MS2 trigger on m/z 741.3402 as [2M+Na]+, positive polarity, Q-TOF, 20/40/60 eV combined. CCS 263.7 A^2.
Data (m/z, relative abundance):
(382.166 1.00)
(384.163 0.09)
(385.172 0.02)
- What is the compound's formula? C20H26ClN3O
